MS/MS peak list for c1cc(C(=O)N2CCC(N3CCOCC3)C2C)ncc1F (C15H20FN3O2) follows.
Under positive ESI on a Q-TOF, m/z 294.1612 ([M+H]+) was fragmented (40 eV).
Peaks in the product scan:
# up to 5%
100.0760, 114.0918, 153.0463, 162.0730, 76.0180, 123.0357
# 5 to 30%
154.1233, 189.0826, 207.0930, 86.0602
# over 30%
96.0244, 124.0197
